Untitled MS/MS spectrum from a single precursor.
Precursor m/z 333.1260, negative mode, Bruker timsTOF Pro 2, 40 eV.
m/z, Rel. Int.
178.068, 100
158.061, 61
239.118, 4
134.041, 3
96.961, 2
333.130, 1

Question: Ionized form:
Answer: [M-H]-
Question: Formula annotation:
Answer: C17H19FN2O4
Question: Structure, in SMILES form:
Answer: CC1(C(=O)O)CCN(C(=O)c2cc(N3CCCC3=O)ccc2F)C1
